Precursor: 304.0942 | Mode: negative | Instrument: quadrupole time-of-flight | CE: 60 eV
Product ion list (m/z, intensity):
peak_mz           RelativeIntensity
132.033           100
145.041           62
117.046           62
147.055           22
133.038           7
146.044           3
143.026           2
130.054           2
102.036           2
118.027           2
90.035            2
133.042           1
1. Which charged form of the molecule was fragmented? [M-H]-
2. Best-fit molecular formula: C14H15N3O5
3. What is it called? 4-[2-(2-oxo-2,3-dihydro-1H-1,3-benzodiazol-1-yl)acetyl]morpholine-3-carboxylic acid
4. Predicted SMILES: C1(C(=O)O)COCCN1C(=O)Cn1c(=O)[nH]c2ccccc21
